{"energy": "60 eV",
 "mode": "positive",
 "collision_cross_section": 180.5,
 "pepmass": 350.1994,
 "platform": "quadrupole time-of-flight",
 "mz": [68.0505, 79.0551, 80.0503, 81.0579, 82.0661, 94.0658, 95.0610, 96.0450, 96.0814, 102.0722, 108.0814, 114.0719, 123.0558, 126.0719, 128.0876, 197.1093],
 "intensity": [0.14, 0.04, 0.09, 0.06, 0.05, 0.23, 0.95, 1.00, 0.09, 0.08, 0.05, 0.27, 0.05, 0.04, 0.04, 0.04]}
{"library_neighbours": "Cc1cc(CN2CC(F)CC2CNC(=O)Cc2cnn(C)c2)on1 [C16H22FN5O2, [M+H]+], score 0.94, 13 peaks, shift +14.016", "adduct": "[M+H]+", "neutral_mass": "349.1914", "formula": "C17H24FN5O2", "rdbe": "8", "smiles": "Cc1cc(CN2CC(F)CC2CN(C)C(=O)Cc2cnn(C)c2)on1"}
